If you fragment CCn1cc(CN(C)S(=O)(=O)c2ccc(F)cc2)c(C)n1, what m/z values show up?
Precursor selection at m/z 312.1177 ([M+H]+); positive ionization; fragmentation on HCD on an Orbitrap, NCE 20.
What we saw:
**>30%** 312.1181 [C14H19FN3O2S+] 202.0334 [C8H9FNO2S+]
**5-30%** 158.9911 [C6H4FO2S+] 123.0916 [C7H11N2+]
**<5%** 124.0994 [C7H12N2+] 79.0211 57.0698
